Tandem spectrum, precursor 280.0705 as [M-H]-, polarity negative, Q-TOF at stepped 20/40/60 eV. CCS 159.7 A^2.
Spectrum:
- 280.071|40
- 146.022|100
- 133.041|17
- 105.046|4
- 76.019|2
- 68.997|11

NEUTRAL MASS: 281.0776
FORMULA: C13H10F3N3O
PRECURSOR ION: C13H9F3N3O-
SMILES: O=C(NCc1ccccn1)c1ccc(C(F)(F)F)nc1
